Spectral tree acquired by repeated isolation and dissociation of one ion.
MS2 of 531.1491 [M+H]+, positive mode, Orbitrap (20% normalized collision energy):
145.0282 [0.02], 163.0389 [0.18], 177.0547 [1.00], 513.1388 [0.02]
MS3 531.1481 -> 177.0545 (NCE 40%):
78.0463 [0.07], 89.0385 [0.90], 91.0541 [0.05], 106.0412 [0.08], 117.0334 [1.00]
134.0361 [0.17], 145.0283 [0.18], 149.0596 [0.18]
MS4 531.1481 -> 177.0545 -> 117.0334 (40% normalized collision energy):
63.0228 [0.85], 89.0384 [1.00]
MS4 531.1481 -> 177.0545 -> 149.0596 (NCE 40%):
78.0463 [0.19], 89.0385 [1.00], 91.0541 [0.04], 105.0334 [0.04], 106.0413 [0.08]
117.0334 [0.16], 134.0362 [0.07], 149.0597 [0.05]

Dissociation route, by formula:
C26H27O12+ -(C16H18O9)-> C10H9O3+ -(C2H4O2)-> C8H5O+
C26H27O12+ -(C16H18O9)-> C10H9O3+ -(CO)-> C9H9O2+
{"formula": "C26H26O12", "np_class": "Shikimates and Phenylpropanoids; Phenylpropanoids (C6-C3)", "name": "4-Caffeoyl-5-feruloylquinic acid", "smiles": "COc1cc(C=CC(=O)OC2CC(O)(C(=O)O)CC(O)C2OC(=O)C=Cc2ccc(O)c(O)c2)ccc1O", "reported_from": "Coffea canephora"}
